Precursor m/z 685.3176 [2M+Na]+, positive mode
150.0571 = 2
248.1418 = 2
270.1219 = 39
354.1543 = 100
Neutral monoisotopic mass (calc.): 331.1644. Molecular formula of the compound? C16H21N5O3. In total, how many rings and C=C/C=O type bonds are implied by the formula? 9. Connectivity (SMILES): N1(C(=O)c2cccnc2OCC)CCN(C)C(c2nc(C)no2)C1. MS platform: Bruker timsTOF Pro 2. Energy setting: 20/40/60 eV combined. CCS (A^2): 245.2.
